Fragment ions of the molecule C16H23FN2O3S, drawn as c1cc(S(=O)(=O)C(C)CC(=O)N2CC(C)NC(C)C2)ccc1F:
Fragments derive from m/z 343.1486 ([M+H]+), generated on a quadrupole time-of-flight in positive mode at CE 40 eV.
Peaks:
	183.1498=0.07 <C10H19N2O+>
	166.1229=0.12 <C10H16NO+>
	142.9967=1.00 <C6H4FOS+>
	141.1026=0.07 <C7H13N2O+>
	126.0917=0.25 <C7H12NO+>
	115.1232=0.63 <C6H15N2+>
	115.0014=0.08 <C5H4FS+>
	113.1076=0.04 <C6H13N2+>
	98.0968=0.09 <C6H12N+>
	69.0341=0.02 <C4H5O+>
Collision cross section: 173.6
